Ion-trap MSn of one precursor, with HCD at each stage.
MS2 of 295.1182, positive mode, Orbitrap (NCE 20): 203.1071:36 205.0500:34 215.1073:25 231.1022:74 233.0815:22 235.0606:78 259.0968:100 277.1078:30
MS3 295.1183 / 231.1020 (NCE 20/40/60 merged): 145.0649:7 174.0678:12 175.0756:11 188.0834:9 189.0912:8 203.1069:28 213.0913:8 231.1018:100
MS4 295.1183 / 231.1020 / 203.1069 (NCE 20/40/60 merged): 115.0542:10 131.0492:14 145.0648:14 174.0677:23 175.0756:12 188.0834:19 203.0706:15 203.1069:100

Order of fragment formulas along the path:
C15H19O6+, minus CH4O3 gives C14H15O3+, minus CO gives C13H15O2+
Question: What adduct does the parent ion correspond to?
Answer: [M+H]+
Question: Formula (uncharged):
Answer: C15H18O6
Question: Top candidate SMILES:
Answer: COc1cc(O)c2c(=O)oc(CC(O)CC(C)O)cc2c1
Question: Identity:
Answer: 3-(2,4-dihydroxypentyl)-8-hydroxy-6-methoxyisochromen-1-one
